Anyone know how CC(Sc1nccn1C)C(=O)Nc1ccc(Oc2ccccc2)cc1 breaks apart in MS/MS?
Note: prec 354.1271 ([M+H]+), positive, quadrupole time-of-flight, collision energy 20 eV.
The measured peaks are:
strong (>30%): 169.0436 [C7H9N2OS+] 354.1277 [C19H20N3O2S+]
medium (5-30%): 141.0485 [C6H9N2S+] 171.0403
weak (<5%): 115.0328 [C4H7N2S+] 336.1163 [C19H18N3OS+]
